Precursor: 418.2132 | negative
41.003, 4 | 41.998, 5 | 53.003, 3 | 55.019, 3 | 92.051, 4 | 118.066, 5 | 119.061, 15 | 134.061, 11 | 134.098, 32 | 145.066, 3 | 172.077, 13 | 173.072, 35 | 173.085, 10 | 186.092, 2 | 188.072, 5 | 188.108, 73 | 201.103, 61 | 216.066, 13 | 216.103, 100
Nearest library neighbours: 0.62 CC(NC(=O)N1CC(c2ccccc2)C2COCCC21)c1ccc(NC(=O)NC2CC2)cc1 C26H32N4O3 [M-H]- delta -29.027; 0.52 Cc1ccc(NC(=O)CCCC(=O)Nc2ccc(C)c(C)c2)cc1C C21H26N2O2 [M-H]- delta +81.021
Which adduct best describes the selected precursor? [M-H]-
Neutral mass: 419.2209
Candidate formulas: C21H33F3NO2P (+0.9 ppm), C25H29N3O3 (-1.0 ppm), C17H31ClFN7O2 (-1.7 ppm), C18H26FN9O2 (+2.7 ppm); 41 CHNOPSFCl formulas within 5 ppm
Which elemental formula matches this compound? C25H29N3O3
Compound: 1-(3-CYCLOBUTANEAMIDOPHENYL)-5-OXO-N-[4-(PROPAN-2-YL)PHENYL]PYRROLIDINE-3-CARBOXAMIDE
Enter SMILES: c1cc(NC(=O)C2CCC2)cc(N2CC(C(=O)Nc3ccc(C(C)C)cc3)CC2=O)c1
Which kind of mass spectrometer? Orbitrap ID-X, MSn scans merged into one pseudo-MS2
Energy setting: merged NCE 20/30/40/60
